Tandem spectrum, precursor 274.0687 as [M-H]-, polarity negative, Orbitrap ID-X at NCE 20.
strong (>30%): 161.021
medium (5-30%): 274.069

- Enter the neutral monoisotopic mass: 275.0769
- Molecular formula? C12H12F3NO3
- Deduce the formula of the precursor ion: C12H11F3NO3-
- RDBE: 6
- Tentative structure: O=C(O)c1cc(C(F)(F)F)ccc1N1CCOCC1
